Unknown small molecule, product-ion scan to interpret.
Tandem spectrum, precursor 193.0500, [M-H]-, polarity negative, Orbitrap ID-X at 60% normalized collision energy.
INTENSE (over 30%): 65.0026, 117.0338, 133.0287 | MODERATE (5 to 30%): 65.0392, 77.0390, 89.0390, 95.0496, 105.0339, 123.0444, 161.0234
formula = C10H10O4
class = Phenylpropanoids and polyketides > Cinnamic acids and derivatives
name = Methyl 2,5-dihydroxycinnamate
smiles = COC(=O)C=Cc1cc(O)ccc1O
reported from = Murraya paniculata, Azadirachta indica
